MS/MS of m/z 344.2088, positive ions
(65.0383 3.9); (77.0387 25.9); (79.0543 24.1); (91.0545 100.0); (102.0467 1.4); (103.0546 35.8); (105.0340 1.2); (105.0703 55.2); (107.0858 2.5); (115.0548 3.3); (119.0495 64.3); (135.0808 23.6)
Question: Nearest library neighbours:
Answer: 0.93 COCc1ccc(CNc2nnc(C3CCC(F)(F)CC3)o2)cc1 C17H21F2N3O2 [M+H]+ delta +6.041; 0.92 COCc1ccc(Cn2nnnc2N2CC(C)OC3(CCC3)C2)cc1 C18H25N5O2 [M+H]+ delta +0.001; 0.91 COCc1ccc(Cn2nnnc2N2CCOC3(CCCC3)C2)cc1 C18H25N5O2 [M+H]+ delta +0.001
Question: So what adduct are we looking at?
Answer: [M+H]+
Question: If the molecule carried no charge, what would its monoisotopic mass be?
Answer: 343.2008
Question: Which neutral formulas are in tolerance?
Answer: C10H27ClFN9O (+1.2 ppm), C18H25N5O2 (+2.0 ppm), C17H29NO6 (+5.9 ppm), C15H26F5N3 (-9.2 ppm); 29 CHNOPSFCl formulas within 10 ppm
Question: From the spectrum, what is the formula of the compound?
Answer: C18H25N5O2
Question: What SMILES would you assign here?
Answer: n1nnc(N2CCOCC3(CCC3)C2)n1Cc1ccc(COC)cc1
Question: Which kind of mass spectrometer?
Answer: Bruker timsTOF Pro 2
Question: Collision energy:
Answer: 60 eV
Question: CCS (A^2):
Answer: 180.3
